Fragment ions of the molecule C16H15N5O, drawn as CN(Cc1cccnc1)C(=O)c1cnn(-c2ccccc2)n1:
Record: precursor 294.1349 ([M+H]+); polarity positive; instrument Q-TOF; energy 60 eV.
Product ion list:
77.038 48.6 / 89.039 100.0 / 92.050 93.0 / 93.057 94.8 / 94.065 39.3 / 116.049 54.8 / 117.045 98.0 / 172.051 68.0
